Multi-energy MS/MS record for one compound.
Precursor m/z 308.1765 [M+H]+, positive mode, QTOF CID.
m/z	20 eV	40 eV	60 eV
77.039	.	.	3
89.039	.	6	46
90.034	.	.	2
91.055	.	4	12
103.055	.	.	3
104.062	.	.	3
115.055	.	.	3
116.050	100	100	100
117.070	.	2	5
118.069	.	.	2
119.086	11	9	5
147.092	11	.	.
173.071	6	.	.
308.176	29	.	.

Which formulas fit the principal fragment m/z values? 147.092 C9H11N2+, 119.086 C9H11+, 116.050 C8H6N+, 91.055 C7H7+, 89.039 C7H5+. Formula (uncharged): C19H21N3O. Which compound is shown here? 3-[(3-cyanophenyl)methyl]-3-methyl-1-[2-(3-methylphenyl)ethyl]urea. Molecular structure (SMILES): c1c(C#N)cccc1CN(C)C(=O)NCCc1cccc(C)c1.
